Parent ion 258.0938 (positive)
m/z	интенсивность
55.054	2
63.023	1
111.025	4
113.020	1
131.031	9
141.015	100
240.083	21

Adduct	[M+H]+
Neutral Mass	257.0863
Formula	C12H13F2NO3
Fragments	240.083 C12H12F2NO2+; 141.015 C7H3F2O+
Smiles	O=C(O)CCCCNC(=O)c1cc(F)ccc1F
Instrument	Orbitrap ID-X
Collision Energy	NCE 15/20/60 merged
